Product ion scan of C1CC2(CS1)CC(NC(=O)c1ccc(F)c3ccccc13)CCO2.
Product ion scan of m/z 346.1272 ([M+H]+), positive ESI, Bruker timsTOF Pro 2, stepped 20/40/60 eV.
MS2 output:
[173.0407,100] = C11H6FO+, [145.0457,38] = C10H6F+, [190.0669,19] = C11H9FNO+, [346.1278,13] = C19H21FNO2S+, [157.0688,5], [105.0710,5], [147.0613,4] = C10H8F+, [127.0580,4] = C7H11S+
Ion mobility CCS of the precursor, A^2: 182.3
